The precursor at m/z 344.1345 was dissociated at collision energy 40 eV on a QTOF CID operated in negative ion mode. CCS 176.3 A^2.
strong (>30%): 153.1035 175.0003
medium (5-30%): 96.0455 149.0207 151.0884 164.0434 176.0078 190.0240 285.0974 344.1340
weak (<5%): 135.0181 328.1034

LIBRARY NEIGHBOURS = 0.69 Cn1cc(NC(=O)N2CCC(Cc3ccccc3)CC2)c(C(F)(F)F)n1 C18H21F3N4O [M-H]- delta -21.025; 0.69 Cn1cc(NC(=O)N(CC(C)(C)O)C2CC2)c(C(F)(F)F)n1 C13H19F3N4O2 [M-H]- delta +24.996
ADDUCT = [M-H]-
FORMULA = C14H18F3N5O2
GROUPS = lactam; urea; piperidine; pyrazole; trifluoromethyl
SMILES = CN1CC2C(CCCN2C(=O)Nc2cnn(C)c2C(F)(F)F)C1=O
